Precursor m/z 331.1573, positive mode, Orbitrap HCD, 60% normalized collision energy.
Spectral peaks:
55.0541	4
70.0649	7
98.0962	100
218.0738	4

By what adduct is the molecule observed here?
[M+H]+
Give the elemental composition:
C19H23ClN2O
Does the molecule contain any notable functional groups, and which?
ketone, tertiary amine, benzene ring, piperidine, aryl chloride
Enter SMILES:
Cc1cc(C(=O)CN2CCCCC2)c(C)n1-c1ccc(Cl)cc1
